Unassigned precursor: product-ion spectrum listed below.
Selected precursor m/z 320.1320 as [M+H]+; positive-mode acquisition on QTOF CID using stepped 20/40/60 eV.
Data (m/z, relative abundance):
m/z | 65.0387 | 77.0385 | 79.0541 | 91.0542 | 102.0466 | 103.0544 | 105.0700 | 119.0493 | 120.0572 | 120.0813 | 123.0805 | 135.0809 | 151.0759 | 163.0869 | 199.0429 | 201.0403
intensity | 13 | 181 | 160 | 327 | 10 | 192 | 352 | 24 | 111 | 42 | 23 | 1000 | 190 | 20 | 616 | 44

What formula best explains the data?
C17H21NO3S
Enter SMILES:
c1cccc(CCNS(=O)(=O)c2cc(C)c(OC)cc2C)c1
